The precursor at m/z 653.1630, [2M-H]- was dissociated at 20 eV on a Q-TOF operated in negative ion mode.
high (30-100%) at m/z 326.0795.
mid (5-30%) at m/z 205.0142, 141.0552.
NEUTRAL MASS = 327.0853
FORMULA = C14H15F2N3O2S
PRECURSOR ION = C28H29F4N6O4S2-
GROUPS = sulfone, benzene ring
NAME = 3-cyclopropyl-5-({[4-(difluoromethyl)phenyl]methanesulfonyl}methyl)-1H-1,2,4-triazole
SMILES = O=S(=O)(Cc1ccc(C(F)F)cc1)Cc1nc(C2CC2)n[nH]1
